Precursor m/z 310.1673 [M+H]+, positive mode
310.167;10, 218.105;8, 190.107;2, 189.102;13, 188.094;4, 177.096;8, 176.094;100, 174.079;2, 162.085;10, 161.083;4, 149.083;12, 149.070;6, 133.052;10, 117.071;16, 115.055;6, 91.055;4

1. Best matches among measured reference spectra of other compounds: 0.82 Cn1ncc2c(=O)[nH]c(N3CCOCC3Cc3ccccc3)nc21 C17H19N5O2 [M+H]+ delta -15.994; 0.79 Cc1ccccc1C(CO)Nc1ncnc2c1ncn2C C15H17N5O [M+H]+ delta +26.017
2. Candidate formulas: C17H19N5O (+3.4 ppm), C14H29ClNO2P (-7.8 ppm), C15H29Cl2NO (-8.4 ppm); 20 CHNOPSFCl formulas within 10 ppm
3. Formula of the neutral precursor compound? C17H19N5O
4. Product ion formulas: 218.105 C10H12N5O+, 176.094 C8H10N5+, 133.052 C6H5N4+, 117.071 C9H9+, 115.055 C9H7+
5. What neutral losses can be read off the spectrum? C7H8 (toluene) to 218.105
6. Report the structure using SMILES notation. Cn1ncc2c(N3CCOCC3Cc3ccccc3)ncnc21
7. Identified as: (3S)-3-benzyl-4-{1-methyl-1H-pyrazolo[3,4-d]pyrimidin-4-yl}morpholine
8. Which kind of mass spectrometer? Bruker timsTOF Pro 2
9. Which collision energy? 40 eV
